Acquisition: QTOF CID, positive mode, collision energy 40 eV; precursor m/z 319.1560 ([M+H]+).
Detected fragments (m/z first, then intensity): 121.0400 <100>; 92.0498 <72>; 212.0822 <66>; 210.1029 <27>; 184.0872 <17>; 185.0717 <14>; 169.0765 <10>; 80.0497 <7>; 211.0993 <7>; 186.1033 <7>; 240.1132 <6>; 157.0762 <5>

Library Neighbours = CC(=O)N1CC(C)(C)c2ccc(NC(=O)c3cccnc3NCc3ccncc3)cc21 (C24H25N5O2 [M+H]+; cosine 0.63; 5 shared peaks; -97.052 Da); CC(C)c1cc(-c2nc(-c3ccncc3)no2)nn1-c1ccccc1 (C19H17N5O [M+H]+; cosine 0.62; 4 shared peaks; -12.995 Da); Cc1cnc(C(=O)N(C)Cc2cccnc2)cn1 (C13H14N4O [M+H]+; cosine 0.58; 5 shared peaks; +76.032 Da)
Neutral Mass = 318.1481
Formula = C19H18N4O
Groups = amide; benzene ring; pyridine
Smiles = Cc1ccc(NC(=O)c2ccc(NCc3ccccn3)nc2)cc1
